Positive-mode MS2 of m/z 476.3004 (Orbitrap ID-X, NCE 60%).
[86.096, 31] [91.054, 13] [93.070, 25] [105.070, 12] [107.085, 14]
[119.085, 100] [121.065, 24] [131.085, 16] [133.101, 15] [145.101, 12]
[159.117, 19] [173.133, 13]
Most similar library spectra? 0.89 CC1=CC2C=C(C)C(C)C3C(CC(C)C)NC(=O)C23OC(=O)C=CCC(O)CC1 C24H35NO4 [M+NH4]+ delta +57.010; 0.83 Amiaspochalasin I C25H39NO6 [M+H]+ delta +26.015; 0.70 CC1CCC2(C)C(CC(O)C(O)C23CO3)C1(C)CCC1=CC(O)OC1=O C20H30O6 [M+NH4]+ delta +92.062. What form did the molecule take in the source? [M+H]+. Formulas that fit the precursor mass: C27H41NO6 (-0.6 ppm), C23H38ClN9 (-1.6 ppm), C25H41ClF3N3 (-2.1 ppm), C16H43ClN9O3P (+3.4 ppm), C17H42FN7O5S (-4.4 ppm); 38 CHNOPSFCl formulas within 5 ppm. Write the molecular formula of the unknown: C27H41NO6. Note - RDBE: 8. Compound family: Phenylpropanoids and polyketides / Macrolides and analogues. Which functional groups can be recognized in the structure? lactone, lactam, alcohol. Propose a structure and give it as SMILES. CC1=CC2C=C(C)C(C)C3C(CC(C)C)NC(=O)C23OC(=O)CC2OC(C)(C)OC2C(O)CC1.
